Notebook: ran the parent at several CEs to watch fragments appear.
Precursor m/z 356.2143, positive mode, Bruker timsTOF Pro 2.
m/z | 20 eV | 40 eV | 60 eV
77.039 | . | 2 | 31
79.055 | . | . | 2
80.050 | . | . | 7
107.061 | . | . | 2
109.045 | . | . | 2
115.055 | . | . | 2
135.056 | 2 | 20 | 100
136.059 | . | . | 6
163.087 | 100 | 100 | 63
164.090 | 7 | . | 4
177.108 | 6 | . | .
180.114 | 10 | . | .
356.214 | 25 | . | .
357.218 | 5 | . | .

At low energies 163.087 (C9H11N2O+) dominates the spectrum; 135.056 (C7H7N2O+) does so at high energies.
Selected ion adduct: [M+H]+
Q: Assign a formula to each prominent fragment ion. 180.114 C9H14N3O+; 163.087 C9H11N2O+; 135.056 C7H7N2O+
Formula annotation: C21H26FN3O
What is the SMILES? c1(C(C)(C)C2(NC(=O)c3cc(C4CC4)n(CC)n3)CC2)ccc(F)cc1
